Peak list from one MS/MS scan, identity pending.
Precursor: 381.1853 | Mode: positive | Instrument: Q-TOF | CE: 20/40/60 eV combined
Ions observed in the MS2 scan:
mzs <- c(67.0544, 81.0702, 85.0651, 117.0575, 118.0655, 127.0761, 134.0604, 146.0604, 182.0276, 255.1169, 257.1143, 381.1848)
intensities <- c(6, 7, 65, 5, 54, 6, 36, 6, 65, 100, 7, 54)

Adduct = [M+H]+
Formula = C19H28N2O4S
Smiles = CCN(CC)S(=O)(=O)c1ccc2c(c1)CCN2C(=O)CC1CCCCO1
